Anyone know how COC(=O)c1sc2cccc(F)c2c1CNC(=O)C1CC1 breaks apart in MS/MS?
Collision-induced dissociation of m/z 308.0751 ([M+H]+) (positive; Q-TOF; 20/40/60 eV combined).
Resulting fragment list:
223.0238  100 [C11H8FO2S+]
193.0129  47 [C10H6FOS+]
165.0179  21 [C9H6FS+]
178.9976  6 [C9H4FOS+]
145.0115  4
240.0498  4 [C11H11FNO2S+]
152.0100  4 [C8H5FS+]
308.0763  3 [C15H15FNO3S+]
CCS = 163.7
